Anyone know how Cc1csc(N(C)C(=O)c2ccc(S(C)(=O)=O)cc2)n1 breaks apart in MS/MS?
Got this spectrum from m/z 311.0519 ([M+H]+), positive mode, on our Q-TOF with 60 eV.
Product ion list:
dominant | 92.026, 93.034, 121.029
intermediate | 65.039, 76.031, 77.039, 78.047, 79.054, 104.026, 107.049, 109.012, 117.058, 120.021
minor | 81.034, 90.047, 183.011
CCS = 173.6
